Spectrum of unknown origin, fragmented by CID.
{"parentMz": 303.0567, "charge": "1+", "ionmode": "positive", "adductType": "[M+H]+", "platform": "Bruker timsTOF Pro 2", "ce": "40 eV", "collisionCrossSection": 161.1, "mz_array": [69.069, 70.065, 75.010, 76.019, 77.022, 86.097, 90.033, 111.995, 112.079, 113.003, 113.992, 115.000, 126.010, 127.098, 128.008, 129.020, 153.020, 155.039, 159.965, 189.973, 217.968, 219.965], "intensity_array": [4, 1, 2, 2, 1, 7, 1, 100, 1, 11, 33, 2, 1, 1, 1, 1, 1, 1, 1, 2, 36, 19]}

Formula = C12H15ClN2O3S
Smiles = CC(NC(=O)CS(=O)(=O)c1ncccc1Cl)C1CC1
